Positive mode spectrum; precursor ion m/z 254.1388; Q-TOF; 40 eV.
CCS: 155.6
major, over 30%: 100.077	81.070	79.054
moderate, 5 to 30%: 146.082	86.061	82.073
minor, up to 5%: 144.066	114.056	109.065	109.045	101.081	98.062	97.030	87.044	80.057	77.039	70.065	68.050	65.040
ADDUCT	[M+H]+
FORMULA	C13H19NO4
SMILES	COC1(C(=O)O)CCN(C(=O)C2CC3CC3C2)C1
